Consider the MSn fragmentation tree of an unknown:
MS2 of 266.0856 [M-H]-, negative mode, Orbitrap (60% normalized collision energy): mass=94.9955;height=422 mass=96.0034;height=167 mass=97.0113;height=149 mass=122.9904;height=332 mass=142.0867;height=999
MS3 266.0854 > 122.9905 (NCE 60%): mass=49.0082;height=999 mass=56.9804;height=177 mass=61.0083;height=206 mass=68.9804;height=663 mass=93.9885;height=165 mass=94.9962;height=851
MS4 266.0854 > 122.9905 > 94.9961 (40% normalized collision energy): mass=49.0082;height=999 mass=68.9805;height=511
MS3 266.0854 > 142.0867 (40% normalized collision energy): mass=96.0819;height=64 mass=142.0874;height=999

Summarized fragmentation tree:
C13H16NO3S- -(C7H13NO2)-> C6H3OS- -(CO)-> C5H3S-
C13H16NO3S- -(C6H4OS)-> C7H12NO2-
Question: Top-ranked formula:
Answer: C13H17NO3S
Question: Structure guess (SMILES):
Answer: O=C(O)CC1CCN(C(=O)Cc2cccs2)CC1
